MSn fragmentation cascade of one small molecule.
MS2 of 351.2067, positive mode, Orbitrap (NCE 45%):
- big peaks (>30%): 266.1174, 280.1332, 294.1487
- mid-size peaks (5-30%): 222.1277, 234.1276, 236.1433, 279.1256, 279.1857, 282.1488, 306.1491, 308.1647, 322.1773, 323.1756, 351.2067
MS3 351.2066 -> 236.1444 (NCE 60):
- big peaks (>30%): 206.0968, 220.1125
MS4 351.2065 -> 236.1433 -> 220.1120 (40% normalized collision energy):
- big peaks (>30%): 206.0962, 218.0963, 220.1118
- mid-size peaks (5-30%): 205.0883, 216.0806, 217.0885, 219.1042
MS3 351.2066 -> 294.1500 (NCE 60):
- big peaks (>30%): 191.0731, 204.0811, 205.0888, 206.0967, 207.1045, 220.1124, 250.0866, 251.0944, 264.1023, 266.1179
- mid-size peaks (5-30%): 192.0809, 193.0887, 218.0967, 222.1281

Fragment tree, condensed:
C22H27N2O2+ -(C5H9NO2)-> C17H18N+ -(CH4)-> C16H14N+
C22H27N2O2+ -(C3H7N)-> C19H20NO2+
- What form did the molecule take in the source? [M+H]+
- Molecular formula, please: C22H26N2O2
- Compound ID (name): vinpocetine
- Deduced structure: CCOC(=O)C1=CC2(CC)CCCN3CCc4c(n1c1ccccc41)C32
- Natural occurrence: Catharanthus roseus
